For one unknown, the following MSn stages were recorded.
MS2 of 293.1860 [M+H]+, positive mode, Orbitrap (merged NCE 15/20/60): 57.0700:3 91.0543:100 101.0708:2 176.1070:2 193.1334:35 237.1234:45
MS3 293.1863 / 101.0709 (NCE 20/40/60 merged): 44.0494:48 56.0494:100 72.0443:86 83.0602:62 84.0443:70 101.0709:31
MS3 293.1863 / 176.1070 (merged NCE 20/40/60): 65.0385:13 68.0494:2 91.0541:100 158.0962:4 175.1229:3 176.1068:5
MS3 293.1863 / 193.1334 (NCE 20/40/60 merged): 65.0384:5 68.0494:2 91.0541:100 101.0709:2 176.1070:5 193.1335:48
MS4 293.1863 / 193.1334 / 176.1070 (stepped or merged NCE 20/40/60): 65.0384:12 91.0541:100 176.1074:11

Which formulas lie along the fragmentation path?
C16H25N2O3+, minus C12H16O2 gives C4H9N2O+
C16H25N2O3+, minus C5H11NO2 gives C11H14NO+
C16H25N2O3+, minus C5H8O2 gives C11H17N2O+, minus H3N gives C11H14NO+
FORMULA	C16H24N2O3
SMILES	CC(C)(C)OC(=O)N1CC(O)C(NCc2ccccc2)C1
